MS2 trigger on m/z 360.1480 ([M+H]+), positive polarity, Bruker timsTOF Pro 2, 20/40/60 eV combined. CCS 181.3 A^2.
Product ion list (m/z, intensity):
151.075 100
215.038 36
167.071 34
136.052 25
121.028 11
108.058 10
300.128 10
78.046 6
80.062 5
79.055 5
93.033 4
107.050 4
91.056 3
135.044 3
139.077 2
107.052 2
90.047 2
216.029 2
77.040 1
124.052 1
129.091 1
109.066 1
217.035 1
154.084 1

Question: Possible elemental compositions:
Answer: C16H25NO6S (+1.3 ppm), C12H24F3N5S2 (-5.0 ppm), C11H27Cl2N7S (-5.1 ppm), C13H27Cl2N3O4 (+8.0 ppm); 69 CHNOPSFCl formulas within 10 ppm
Question: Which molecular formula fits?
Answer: C16H25NO6S
Question: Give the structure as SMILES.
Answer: CCCC(C)(NS(=O)(=O)c1cc(OC)c(OC)cc1C)C(=O)OC
